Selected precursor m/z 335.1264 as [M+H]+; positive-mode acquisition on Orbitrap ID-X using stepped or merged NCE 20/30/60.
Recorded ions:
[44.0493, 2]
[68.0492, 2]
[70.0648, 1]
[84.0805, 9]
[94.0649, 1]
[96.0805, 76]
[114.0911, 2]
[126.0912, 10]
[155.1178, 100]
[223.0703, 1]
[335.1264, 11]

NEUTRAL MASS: 334.1197
PRECURSOR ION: C16H20ClN4O2+
FORMULA: C16H19ClN4O2
SMILES: CC(=O)NC1CCCN(Cc2nc(-c3ccc(Cl)cc3)no2)C1
